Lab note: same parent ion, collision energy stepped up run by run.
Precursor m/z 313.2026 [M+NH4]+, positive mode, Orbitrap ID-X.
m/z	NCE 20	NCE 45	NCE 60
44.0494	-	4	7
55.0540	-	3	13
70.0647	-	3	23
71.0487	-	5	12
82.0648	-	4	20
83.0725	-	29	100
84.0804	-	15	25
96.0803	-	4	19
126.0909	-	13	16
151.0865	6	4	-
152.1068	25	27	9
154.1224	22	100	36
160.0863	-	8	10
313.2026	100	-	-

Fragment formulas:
160.0863 C9H10N3+; 96.0803 C6H10N+; 84.0804 C5H10N+; 83.0725 C5H9N+; 82.0648 C5H8N+; 70.0647 C4H8N+; 55.0540 C4H7+
Formula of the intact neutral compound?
C18H21N3O
Q: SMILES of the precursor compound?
C(=O)(c1cc[nH]c1CC)N1CCN(C2CC2)c2ccccc21
